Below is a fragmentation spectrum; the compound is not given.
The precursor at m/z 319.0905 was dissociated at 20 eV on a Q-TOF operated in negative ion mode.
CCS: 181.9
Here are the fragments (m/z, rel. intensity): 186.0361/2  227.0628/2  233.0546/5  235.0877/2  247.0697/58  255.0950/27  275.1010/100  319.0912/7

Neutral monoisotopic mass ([M-H]-): 319.0905 + 1.0073 = 320.0978 Da
Taking C16H14F2N2O3 from the 71 candidates at 10 ppm (+1.6 ppm error, RDBE 10).
Annotated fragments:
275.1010 C15H13F2N2O-, loss of carbon dioxide (CO2)
247.0697 C13H9F2N2O-, loss of C3H4O2
233.0546 C12H7F2N2O-, loss of C4H6O2
Compound: 2-[2-(2,6-difluoro-3-hydroxyphenyl)ethenyl]-4-(propan-2-yl)pyrimidine-5-carboxylic acid. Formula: C16H14F2N2O3. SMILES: CC(C)c1nc(C=Cc2c(F)ccc(O)c2F)ncc1C(=O)O.
